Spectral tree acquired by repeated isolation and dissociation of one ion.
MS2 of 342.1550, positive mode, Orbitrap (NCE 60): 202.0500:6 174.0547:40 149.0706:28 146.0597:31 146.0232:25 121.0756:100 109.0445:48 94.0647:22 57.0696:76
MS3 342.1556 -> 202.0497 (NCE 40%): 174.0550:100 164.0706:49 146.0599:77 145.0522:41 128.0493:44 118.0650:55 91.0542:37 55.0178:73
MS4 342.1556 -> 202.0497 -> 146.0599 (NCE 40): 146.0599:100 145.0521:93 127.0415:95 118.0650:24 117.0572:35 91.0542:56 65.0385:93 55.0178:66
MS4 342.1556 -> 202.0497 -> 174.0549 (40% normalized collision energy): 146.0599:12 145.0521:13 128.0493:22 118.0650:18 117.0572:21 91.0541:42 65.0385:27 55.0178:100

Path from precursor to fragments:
C17H20N5O3+ -(C6H12N4)-> C11H8NO3+ -(C2O2)-> C9H8NO+
C17H20N5O3+ -(C6H12N4)-> C11H8NO3+ -(CO)-> C10H8NO2+
{"adduct": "[M+H]+", "formula": "C17H19N5O3", "smiles": "Cn1nccc1C1C(C(=O)Nc2cccc(C(N)=O)c2)CC(=O)N1C"}
